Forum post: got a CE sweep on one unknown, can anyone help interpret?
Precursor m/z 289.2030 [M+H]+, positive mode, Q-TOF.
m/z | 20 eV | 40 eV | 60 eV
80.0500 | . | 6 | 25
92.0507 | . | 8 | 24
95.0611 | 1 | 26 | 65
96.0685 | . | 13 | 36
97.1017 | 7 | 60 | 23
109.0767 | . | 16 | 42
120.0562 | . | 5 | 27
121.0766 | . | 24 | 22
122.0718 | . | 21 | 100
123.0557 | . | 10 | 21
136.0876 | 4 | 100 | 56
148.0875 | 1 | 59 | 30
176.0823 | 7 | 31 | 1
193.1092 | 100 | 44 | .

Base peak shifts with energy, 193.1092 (C9H13N4O+) first, then 122.0718 (C6H8N3+) at the top of the ramp.
Annotate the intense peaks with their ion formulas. 193.1092 C9H13N4O+; 176.0823 C9H10N3O+; 148.0875 C8H10N3+; 136.0876 C7H10N3+; 123.0557 C6H7N2O+; 122.0718 C6H8N3+; 121.0766 C7H9N2+; 120.0562 C6H6N3+
Anyone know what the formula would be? C16H24N4O
Structure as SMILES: Cc1c(-c2cc(CNC3CCCC3(C)C)on2)cnn1C
